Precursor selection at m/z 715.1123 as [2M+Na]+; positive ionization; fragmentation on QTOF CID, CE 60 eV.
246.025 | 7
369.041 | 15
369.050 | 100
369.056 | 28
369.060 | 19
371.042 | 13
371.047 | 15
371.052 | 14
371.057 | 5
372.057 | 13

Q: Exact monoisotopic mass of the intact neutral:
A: 346.0633
Q: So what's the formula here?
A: C16H12ClFN4O2
